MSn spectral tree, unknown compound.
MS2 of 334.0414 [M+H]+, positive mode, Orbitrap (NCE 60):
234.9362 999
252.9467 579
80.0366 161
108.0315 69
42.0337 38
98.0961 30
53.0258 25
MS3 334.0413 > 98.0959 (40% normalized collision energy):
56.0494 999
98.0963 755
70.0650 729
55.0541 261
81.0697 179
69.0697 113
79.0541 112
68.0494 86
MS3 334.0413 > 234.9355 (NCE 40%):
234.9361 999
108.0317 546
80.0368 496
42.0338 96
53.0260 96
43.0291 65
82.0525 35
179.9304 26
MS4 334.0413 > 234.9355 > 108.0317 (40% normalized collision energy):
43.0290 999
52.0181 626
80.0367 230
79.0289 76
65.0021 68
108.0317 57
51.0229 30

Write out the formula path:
C11H17IN3O+ -(C5H5IN2O)-> C6H12N+
C11H17IN3O+ -(C6H13N)-> C5H4IN2O+ -(I)-> C5H4N2O+
{"formula": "C11H16IN3O", "smiles": "CC1CCCN(C(=O)c2nn(C)cc2I)C1", "name": "(4-iodo-1-methyl-1H-pyrazol-3-yl)(3-methylpiperidin-1-yl)methanone"}
